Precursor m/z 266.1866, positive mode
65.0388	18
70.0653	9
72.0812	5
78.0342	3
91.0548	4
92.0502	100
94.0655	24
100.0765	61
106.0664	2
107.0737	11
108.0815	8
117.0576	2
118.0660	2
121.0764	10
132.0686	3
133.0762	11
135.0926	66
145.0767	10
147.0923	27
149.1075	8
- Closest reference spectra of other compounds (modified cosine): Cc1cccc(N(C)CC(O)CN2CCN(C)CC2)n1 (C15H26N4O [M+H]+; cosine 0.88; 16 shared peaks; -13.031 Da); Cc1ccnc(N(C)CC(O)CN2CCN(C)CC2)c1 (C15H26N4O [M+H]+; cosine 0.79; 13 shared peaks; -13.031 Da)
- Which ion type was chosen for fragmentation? [M+H]+
- Possible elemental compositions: C14H23N3O2 (+1.1 ppm), C11H24FN3O3 (-3.2 ppm), C9H24ClN7 (+4.3 ppm), C13H28ClNO2 (-5.8 ppm), C7H20FN9O (+6.9 ppm); 7 CHNOPSFCl formulas within 10 ppm
- Suggest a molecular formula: C14H23N3O2
- Fragment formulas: 135.0926 C8H11N2+; 100.0765 C5H10NO+; 92.0502 C6H6N+
- Assigned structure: Cc1cccc(N(C)CC(O)CN2CCOCC2)n1
- MS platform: Bruker timsTOF Pro 2
- Collision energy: 60 eV
- Collision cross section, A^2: 163.2
